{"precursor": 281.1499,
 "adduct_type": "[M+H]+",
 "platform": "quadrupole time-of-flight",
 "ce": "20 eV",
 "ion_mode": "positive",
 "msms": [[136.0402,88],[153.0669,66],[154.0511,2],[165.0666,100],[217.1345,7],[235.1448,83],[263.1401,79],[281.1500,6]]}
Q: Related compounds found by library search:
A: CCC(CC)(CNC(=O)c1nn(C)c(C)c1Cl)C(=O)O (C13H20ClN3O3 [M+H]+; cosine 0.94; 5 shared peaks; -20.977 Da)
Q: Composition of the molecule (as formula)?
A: C14H20N2O4
Q: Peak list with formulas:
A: 263.1401 C14H19N2O3+, 235.1448 C13H19N2O2+, 165.0666 C8H9N2O2+, 153.0669 C7H9N2O2+, 136.0402 C7H6NO2+
Q: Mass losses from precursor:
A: H2O (water) to 263.1401; CH2O2 (formic acid (or H2O + CO)) to 235.1448
Q: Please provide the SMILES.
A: CCC(CC)(CNC(=O)c1cccn(C)c1=O)C(=O)O
